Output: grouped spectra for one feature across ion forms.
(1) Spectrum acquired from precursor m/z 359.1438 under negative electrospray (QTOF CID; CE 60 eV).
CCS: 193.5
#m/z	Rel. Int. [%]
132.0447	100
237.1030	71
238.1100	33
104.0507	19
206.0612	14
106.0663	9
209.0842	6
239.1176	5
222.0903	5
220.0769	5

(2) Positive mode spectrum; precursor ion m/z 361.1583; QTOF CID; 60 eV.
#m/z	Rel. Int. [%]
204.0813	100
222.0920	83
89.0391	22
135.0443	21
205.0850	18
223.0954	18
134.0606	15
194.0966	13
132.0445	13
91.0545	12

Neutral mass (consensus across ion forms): 360.1511 from 359.1438 as [M-H]-, 360.1510 from 361.1583 as [M+H]+
- MolecularFormula: C19H24N2O3S
- Determine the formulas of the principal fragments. from the [M+H]+ precursor, 222.0920 C15H12NO+; 204.0813 C15H10N+; 194.0966 C14H12N+; 134.0606 C8H8NO+; 89.0391 C7H5+
- In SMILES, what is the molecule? CC(C)(C)S(=O)(=O)Cc1cccc(NC(=O)c2cccc(CN)c2)c1
